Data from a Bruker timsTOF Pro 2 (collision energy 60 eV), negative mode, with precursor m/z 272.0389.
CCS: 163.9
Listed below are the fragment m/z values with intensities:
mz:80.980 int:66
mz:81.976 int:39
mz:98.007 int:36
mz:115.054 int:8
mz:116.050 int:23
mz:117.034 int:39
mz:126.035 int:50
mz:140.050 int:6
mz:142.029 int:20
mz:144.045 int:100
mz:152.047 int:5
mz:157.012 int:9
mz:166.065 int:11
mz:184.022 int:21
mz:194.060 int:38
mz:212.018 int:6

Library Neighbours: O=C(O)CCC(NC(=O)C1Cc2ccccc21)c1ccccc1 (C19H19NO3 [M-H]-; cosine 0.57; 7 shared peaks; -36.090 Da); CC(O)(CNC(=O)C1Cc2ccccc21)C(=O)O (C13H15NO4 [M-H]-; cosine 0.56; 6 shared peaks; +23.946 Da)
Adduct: [M-H]-
Neutral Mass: 273.0460
Formula: C14H11NO3S
Fragments: 144.045 C9H6NO-; 126.035 C9H4N-; 80.980 C4HS-
Groups: carboxylic acid, amide, benzene ring, thiophene
Smiles: O=C(O)c1csc(NC(=O)C2Cc3ccccc32)c1
